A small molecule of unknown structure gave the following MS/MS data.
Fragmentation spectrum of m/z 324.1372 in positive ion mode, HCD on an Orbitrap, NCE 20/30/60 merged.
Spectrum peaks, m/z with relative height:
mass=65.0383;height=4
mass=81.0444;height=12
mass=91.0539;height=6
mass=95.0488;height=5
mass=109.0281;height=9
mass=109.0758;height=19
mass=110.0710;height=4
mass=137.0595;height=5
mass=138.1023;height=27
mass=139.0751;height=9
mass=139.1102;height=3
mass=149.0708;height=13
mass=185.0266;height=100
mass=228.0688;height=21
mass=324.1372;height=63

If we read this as [M+H]+, the neutral should be 324.1372 - 1.0073 = 323.1299 Da.
Even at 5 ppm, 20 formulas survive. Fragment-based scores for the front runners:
C13H23F2N3S2 -0.7 ppm, 83%
C15H21N3O3S -1.4 ppm, 100%
C13H15F2N7O -2.1 ppm, 90%
C12H22FN3O4S -4.9 ppm, 94%
C15H21N3O3S accounts for the largest share of fragment intensity and is selected (-1.4 ppm, RDBE 7).
Consistent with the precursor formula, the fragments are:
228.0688 C10H14NO3S+, loss of C5H8N2
185.0266 C8H9O3S+, loss of C7H13N3
138.1023 C7H12N3+, loss of C8H10O3S
109.0758 C6H9N2+, loss of C9H13NO3S
81.0444 C4H5N2+, loss of C11H17NO3S
Interpreted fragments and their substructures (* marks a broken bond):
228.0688 *CN(C)S(=O)(=O)c1ccc(OCC)cc1
185.0266 *S(=O)(=O)c1ccc(OCC)cc1
138.1023 *N(C)Cc1cnn(CC)c1
109.0758 *Cc1cnn(CC)c1
Taken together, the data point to 4-ethoxy-N-[(1-ethyl-1H-pyrazol-4-yl)methyl]-N-methylbenzenesulfonamide (C15H21N3O3S; CCOc1ccc(S(=O)(=O)N(C)Cc2cnn(CC)c2)cc1).
